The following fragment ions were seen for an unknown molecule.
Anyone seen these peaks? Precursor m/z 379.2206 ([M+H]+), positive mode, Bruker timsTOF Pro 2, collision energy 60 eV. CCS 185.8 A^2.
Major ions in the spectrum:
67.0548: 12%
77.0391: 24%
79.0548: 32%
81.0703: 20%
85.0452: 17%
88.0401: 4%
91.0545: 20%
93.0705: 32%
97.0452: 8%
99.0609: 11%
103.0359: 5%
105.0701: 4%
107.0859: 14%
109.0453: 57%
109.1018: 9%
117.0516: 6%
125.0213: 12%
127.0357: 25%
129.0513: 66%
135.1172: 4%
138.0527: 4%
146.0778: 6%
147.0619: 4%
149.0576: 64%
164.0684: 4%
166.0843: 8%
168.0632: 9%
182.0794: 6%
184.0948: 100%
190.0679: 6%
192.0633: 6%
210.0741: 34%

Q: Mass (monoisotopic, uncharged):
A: 378.2130
Q: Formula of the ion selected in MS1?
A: C18H30F3N2O3+
Q: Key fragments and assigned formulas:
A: 210.0741 C8H11F3NO2+; 184.0948 C7H13F3NO+; 149.0576 C7H8F3+; 129.0513 C7H7F2+; 79.0548 C6H7+
Q: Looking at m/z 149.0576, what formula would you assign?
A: C7H8F3+
Q: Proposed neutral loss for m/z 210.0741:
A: C10H19NO
Q: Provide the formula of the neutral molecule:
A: C18H29F3N2O3
Q: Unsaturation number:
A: 4
Q: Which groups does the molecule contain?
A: alcohol, urea, piperidine, trifluoromethyl
Q: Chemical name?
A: N-{1-oxaspiro[5.5]undecan-4-yl}-3-(2,2,2-trifluoro-1-hydroxyethyl)piperidine-1-carboxamide
Q: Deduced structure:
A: O=C(NC1CCOC2(CCCCC2)C1)N1CCCC(C(O)C(F)(F)F)C1
